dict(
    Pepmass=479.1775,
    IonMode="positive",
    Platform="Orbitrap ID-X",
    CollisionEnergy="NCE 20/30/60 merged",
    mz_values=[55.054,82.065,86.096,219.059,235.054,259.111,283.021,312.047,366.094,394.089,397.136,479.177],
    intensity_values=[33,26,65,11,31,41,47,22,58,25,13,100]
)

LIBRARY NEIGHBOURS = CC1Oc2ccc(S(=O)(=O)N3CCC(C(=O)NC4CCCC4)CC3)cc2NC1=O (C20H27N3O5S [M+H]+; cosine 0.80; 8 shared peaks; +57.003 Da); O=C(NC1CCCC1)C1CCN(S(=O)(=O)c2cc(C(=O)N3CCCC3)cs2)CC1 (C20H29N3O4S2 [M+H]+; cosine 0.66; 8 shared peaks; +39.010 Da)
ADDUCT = [M+H]+
NEUTRAL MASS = 478.1708
FORMULA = C22H30N4O4S2
FRAGMENTS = 366.094 C16H20N3O3S2+; 259.111 C11H19N2O3S+; 86.096 C5H12N+
GROUPS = amide; sulfonamide; piperidine; thiophene
SMILES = Cc1sc(-c2noc(C3CCC3)n2)cc1S(=O)(=O)N1CCC(C(=O)N2CCCCC2)CC1
NAME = 1-{[5-(5-CYCLOBUTYL-1,2,4-OXADIAZOL-3-YL)-2-METHYLTHIOPHEN-3-YL]SULFONYL}-4-(PIPERIDINE-1-CARBONYL)PIPERIDINE
